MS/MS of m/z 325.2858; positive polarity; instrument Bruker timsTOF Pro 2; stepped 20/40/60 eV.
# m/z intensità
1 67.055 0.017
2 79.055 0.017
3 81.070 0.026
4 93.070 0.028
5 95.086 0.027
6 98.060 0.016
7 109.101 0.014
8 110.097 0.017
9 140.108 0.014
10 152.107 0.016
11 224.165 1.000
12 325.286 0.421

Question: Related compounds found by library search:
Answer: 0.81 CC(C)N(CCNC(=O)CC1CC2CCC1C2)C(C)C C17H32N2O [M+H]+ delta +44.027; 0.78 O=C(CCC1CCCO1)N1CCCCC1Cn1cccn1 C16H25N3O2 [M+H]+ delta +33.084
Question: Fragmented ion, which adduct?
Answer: [M+H]+
Question: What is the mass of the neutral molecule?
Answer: 324.2777
Question: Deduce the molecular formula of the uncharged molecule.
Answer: C19H36N2O2
Question: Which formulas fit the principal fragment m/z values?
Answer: 224.165 C13H22NO2+
Question: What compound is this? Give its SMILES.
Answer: CCCN(CCC)CCCC(=O)N1CCC2(CCOCC2)CC1
